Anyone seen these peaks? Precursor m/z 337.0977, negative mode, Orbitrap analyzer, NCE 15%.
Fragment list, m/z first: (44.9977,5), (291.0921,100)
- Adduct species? [M+HCOO]-
- Which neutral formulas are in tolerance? C13H16N4O2S (+0.3 ppm), C10H14F2N4O4 (+4.1 ppm), C8H11F3N8O (-4.4 ppm); 20 CHNOPSFCl formulas within 5 ppm
- Molecular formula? C13H16N4O2S
- Annotation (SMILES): CCc1cc(NCc2ccc(S(C)(=O)=O)nc2)ncn1
